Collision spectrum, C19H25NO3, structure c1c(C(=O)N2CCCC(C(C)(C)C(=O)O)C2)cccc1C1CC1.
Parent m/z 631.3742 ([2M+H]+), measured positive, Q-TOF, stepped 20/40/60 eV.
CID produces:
145.065 | 51 = C10H9O+; 154.123 | 3 = C9H16NO+; 270.186 | 9 = C18H24NO+; 298.181 | 3 = C19H24NO2+; 316.191 | 100 = C19H26NO3+
Collision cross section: 254.1
